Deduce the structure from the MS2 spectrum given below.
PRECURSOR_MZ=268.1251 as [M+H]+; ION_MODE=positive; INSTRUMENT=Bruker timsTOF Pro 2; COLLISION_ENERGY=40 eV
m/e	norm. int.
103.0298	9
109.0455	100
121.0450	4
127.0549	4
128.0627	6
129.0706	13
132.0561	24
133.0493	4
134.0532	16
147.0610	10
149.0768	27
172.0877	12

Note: [M+H]+ assumed; M = 268.1251 - 1.0073 = 267.1178 Da.
Accurate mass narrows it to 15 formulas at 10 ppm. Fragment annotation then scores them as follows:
C13H15F2N3O -1.9 ppm, 98%
C16H14FN3 +2.4 ppm, 98%
C6H12F3N9 +3.9 ppm, 94%
C15H19ClFN -4.4 ppm, 77%
Tie-break: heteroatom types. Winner C16H14FN3 (+2.4 ppm, RDBE 11); runner-up C13H15F2N3O needs more element kinds.
My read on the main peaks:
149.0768 C10H10F+, loss of C6H5N3
134.0532 C9H7F+, loss of C7H8N3
132.0561 C7H6N3+, loss of C9H9F
129.0706 C10H9+, loss of C6H6FN3
109.0455 C7H6F+, loss of C9H9N3; fluorobenzyl
Which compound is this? 6-[2-(4-fluorophenyl)pyrrolidin-1-yl]pyridine-3-carbonitrile, C16H14FN3, SMILES N#Cc1ccc(N2CCCC2c2ccc(F)cc2)nc1.
